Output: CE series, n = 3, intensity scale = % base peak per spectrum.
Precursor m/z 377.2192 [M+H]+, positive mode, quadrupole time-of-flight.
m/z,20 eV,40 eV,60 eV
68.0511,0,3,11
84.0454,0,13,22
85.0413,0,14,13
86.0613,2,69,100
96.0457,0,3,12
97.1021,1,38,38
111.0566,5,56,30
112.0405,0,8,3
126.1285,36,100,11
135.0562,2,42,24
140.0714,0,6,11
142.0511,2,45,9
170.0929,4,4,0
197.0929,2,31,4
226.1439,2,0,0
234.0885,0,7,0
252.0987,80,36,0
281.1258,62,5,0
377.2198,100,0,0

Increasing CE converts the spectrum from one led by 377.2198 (C19H29N4O4+) to one led by 86.0613 (C4H8NO+).
1. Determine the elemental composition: C19H28N4O4
2. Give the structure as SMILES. Cc1nnc(C2CC(O)CN2C(=O)C2CC(=O)N(C3CCC(C)CC3)C2)o1
